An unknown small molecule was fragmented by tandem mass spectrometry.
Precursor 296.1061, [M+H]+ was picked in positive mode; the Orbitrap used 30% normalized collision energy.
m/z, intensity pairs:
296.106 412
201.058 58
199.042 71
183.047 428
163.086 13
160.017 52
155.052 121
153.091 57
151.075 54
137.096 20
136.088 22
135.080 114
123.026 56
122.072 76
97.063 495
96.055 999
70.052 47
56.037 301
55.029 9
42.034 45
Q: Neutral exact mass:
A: 295.0991
Q: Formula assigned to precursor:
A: C13H18N3O3S+
Q: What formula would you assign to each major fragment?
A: 183.047 C9H11O2S+; 155.052 C8H11OS+; 135.080 C9H11O+; 97.063 C4H7N3+; 96.055 C4H6N3+
Q: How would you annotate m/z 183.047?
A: C9H11O2S+
Q: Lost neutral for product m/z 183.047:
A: C4H7N3O
Q: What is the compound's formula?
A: C13H17N3O3S
Q: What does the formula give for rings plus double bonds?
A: 7
Q: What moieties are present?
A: methoxy, sulfonamide, benzene ring, pyrazole
Q: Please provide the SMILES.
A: COc1cc(C)c(S(=O)(=O)Nc2cn[nH]c2C)cc1C
